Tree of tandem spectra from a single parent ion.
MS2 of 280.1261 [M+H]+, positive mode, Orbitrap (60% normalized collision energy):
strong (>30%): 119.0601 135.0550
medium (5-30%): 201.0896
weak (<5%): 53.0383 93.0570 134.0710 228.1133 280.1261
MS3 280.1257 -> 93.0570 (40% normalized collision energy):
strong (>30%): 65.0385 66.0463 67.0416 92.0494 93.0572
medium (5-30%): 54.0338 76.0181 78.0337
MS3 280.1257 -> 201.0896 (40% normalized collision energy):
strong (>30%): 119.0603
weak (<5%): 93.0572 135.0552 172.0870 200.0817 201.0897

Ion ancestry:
C14H16F2N3O+ -(C8H9F2N2O)-> C6H7N+
C14H16F2N3O+ -(C3H5F2)-> C11H11N3O+
Question: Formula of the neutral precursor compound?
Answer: C14H15F2N3O
Question: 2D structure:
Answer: C1CCCC1(c1nc(-c2cncc(C)c2)no1)C(F)F
